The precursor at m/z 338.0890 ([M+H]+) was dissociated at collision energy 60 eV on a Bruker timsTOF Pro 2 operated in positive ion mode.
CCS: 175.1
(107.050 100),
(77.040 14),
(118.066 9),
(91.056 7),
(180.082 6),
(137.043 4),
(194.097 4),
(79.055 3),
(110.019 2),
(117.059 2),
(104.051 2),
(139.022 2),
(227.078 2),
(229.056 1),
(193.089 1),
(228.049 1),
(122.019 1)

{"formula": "C16H19NO3S2", "precursor_ion": "C16H20NO3S2+", "smiles": "CN(Cc1ccc(S(C)=O)cc1)c1ccccc1S(C)(=O)=O"}
